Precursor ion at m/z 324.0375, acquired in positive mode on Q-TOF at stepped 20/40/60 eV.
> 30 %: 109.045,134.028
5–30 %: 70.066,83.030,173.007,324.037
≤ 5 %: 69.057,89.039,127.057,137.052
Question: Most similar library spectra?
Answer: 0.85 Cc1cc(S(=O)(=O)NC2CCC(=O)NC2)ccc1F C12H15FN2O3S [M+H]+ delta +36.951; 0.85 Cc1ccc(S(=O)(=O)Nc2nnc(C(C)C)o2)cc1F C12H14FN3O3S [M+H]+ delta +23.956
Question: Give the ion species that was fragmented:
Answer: [M+H]+
Question: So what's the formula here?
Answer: C11H14FNO5S2
Question: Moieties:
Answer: sulfone; alcohol; sulfonamide; benzene ring; aryl fluoride
Question: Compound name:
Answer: rac-3-fluoro-N-[(3R,4R)-4-hydroxy-1,1-dioxo-1lambda6-thiolan-3-yl]-5-methylbenzene-1-sulfonamide
Question: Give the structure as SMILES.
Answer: c1c(F)cc(C)cc1S(=O)(=O)NC1CS(=O)(=O)CC1O
